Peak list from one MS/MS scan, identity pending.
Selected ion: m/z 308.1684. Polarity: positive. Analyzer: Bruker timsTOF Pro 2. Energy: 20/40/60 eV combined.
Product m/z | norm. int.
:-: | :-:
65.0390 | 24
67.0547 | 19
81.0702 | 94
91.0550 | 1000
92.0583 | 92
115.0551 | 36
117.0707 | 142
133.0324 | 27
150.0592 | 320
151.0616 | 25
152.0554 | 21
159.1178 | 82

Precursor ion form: [M+H]+. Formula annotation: C17H25NO2S. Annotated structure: O=S1(=O)CCCC1CNC(CC1CCC1)c1ccccc1.
